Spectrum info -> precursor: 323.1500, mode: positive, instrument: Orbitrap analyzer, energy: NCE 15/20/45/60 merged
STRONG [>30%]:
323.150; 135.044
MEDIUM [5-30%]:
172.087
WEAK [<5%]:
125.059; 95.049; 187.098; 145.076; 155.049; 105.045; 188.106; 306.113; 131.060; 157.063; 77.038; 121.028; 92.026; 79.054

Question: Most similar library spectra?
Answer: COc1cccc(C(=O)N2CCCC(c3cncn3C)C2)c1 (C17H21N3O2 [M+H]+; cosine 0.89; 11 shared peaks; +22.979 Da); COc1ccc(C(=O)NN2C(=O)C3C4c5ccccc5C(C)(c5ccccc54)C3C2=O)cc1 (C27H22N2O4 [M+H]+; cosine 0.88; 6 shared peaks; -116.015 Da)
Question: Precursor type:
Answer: [M+H]+
Question: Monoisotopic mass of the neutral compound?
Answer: 322.1430
Question: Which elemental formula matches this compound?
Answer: C18H18N4O2
Question: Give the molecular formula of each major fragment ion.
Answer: 187.098 C10H11N4+; 172.087 C10H10N3+; 135.044 C8H7O2+; 95.049 C6H7O+
Question: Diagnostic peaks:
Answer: 135.044 = methylenedioxybenzyl or methoxybenzoyl
Question: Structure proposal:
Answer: COc1ccc(C(=O)NCc2cncc(-c3cnn(C)c3)c2)cc1
